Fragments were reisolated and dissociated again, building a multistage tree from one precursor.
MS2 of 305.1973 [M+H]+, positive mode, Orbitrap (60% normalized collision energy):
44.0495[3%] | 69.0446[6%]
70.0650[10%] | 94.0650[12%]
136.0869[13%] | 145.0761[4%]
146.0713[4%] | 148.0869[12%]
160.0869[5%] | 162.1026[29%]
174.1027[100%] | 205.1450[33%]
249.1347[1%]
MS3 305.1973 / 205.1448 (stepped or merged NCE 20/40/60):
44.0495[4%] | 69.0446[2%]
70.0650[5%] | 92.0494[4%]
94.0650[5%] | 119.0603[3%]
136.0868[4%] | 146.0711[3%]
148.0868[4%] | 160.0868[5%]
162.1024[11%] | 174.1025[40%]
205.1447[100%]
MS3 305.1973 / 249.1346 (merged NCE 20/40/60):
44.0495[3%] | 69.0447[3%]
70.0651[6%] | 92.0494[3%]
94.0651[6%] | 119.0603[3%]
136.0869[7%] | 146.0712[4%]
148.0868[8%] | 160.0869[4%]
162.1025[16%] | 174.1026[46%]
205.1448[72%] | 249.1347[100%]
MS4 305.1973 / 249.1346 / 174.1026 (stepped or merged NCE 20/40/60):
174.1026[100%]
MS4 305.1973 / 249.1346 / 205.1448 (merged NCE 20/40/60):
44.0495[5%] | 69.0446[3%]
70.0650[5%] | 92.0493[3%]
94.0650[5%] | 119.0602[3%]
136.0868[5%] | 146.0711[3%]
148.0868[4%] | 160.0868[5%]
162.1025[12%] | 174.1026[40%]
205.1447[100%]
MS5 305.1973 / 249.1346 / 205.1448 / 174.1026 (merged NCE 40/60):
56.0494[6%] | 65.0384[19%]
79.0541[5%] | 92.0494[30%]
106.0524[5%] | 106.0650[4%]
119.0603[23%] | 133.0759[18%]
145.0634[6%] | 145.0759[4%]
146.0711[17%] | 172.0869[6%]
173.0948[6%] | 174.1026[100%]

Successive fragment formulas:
C16H25N4O2+, minus C5H8O2 gives C11H17N4+
C16H25N4O2+, minus C4H8 gives C12H17N4O2+, minus C2H5NO2 gives C10H12N3+
C16H25N4O2+, minus C4H8 gives C12H17N4O2+, minus CO2 gives C11H17N4+, minus CH5N gives C10H12N3+
{"formula": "C16H24N4O2", "smiles": "CN(C(=O)OC(C)(C)C)C1CN(c2cc3c(nn2)CCC3)C1"}
